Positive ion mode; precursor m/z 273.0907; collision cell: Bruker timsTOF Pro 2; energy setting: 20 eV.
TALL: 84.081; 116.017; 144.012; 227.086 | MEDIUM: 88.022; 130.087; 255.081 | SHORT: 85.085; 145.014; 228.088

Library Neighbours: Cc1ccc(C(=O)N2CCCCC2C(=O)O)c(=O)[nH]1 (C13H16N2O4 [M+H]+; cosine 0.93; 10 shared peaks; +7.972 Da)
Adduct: [M+H]+
Candidate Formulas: C11H16N2O4S (+1.3 ppm), C11H14ClFN4O (-2.2 ppm), C8H17FN2O5S (-2.9 ppm), C8H14F2N2O6 (+5.3 ppm), C11H19ClF2OS (+7.7 ppm); 39 CHNOPSFCl formulas within 10 ppm
Formula: C11H16N2O4S
Fragments: 144.012 C5H6NO2S+, 116.017 C4H6NOS+, 84.081 C5H10N+
Smiles: CC1(C(=O)O)CCCN1C(=O)CN1CSCC1=O
